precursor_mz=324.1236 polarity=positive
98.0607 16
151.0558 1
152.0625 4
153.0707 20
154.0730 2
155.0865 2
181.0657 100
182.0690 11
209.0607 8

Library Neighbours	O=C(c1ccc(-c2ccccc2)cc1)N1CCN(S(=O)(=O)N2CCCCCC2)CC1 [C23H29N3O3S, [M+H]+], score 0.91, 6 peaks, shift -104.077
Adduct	[M+H]+
Neutral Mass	323.1158
Formula	C19H17NO4
Smiles	O=C(Cc1cc2c(ccc3ccccc32)o1)NC1CC(C(=O)O)C1
Instrument	Bruker timsTOF Pro 2
Collision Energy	40 eV
Ccs	174.2
